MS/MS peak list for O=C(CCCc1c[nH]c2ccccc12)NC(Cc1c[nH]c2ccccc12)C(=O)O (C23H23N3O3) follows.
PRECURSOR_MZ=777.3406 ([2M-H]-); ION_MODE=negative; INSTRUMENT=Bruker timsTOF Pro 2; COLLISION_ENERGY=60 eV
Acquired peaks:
	388.167|100
	344.177|34
	259.109|85
	227.119|3
	215.119|16
	203.083|84
	201.103|11
	184.077|6
	159.093|3
	116.050|9
	74.024|12
Collision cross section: 265.3
